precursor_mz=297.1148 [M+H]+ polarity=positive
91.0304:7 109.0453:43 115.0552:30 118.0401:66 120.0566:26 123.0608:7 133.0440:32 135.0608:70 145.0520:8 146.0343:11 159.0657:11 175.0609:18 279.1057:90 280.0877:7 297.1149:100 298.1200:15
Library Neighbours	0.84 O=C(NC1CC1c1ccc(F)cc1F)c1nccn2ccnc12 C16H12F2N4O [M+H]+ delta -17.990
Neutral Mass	296.1073
Candidate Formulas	C16H13FN4O (+0.6 ppm), C14H18FN2O2P (-5.0 ppm), C16H18F2OS (+9.7 ppm); 35 CHNOPSFCl formulas within 10 ppm
Formula	C16H13FN4O
Neutral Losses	H2O (water) to 279.1057
Rdbe	12
Name	N-[(1R,2S)-2-(4-fluorophenyl)cyclopropyl]imidazo[1,2-a]pyrazine-8-carboxamide
Smiles	O=C(NC1CC1c1ccc(F)cc1)c1nccn2ccnc12
Instrument	Bruker timsTOF Pro 2
Collision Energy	stepped 20/40/60 eV
Ccs	168.2
